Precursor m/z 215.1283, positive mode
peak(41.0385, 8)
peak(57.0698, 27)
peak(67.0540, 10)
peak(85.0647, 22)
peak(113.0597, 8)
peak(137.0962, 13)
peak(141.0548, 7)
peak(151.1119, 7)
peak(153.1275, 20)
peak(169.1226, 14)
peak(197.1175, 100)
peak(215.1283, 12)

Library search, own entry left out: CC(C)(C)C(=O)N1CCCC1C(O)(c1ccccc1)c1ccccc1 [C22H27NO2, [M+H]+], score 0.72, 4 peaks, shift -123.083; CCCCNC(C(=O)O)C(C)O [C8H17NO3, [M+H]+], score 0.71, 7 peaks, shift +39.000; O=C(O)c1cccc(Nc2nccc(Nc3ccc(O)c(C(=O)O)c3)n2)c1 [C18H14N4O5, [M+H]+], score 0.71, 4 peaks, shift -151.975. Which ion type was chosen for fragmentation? [M+H]+. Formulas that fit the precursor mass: C11H18O4 (+2.4 ppm), C12H14N4 (-3.8 ppm). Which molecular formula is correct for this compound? C11H18O4. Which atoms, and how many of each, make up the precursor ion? C11H19O4+. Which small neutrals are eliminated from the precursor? H2O (water) to 197.1175; CH2O2 (formic acid (or H2O + CO)) to 169.1226. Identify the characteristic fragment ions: 57.0698 = butyl cation. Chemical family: Organoheterocyclic compounds > Pyrans > Pyranones and derivatives. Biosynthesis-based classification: Polyketides / Cyclic polyketides / 2-pyrone derivatives. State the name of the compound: Pestalotin. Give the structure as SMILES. CCCCC(O)C1CC(OC)=CC(=O)O1. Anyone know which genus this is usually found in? Pestalotiopsis. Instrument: Orbitrap ID-X. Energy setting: stepped or merged NCE 15/20/60.
